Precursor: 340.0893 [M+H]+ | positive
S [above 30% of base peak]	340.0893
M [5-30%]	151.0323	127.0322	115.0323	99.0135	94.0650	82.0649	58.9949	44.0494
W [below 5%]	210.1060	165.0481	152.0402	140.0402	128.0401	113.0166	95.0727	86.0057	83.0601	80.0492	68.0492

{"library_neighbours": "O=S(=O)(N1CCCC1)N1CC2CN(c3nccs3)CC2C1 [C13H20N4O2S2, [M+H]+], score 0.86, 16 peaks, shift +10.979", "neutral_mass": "339.0824", "candidate_formulas": "C13H17N5O2S2 (-1.0 ppm), C10H15F2N5O4S (+2.2 ppm), C13H12ClF2N7 (+2.8 ppm), C10H18N3O8P (-3.3 ppm); 46 CHNOPSFCl formulas within 5 ppm", "formula": "C13H17N5O2S2", "fragments": "151.0323 C7H7N2S+, 127.0322 C5H7N2S+, 115.0323 C4H7N2S+, 99.0135 C4H5NS+, 94.0650 C6H8N+", "groups": "sulfonamide, pyrrolidine, imidazole, thiazole", "smiles": "Cn1ccnc1S(=O)(=O)N1CC2CN(c3nccs3)CC2C1", "instrument": "Orbitrap ID-X, MSn scans merged into one pseudo-MS2", "collision_energy": "NCE 20/40/45/60 merged"}
